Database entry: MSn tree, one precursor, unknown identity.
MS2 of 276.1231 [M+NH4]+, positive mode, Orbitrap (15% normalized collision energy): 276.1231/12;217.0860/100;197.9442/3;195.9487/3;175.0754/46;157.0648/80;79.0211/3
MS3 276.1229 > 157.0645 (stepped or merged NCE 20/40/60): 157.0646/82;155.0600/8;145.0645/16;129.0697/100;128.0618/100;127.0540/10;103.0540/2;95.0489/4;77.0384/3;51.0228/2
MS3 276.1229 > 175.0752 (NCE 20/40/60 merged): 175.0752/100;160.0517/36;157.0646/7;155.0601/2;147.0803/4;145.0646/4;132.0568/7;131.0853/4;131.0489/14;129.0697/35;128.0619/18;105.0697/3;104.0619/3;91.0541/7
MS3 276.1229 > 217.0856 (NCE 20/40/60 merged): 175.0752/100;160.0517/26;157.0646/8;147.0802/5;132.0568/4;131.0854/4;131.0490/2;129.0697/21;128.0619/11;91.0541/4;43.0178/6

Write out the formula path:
C15H18NO4+ -(C4H9NO3)-> C11H9O+
C15H18NO4+ -(C4H7NO2)-> C11H11O2+
C15H18NO4+ -(C2H5NO)-> C13H13O3+
{"formula": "C15H14O4", "class": "Benzenoids / Naphthalenes", "smiles": "CC(=O)Oc1cc(C)c(OC(C)=O)c2ccccc12", "name": "Acetomenaphthone"}
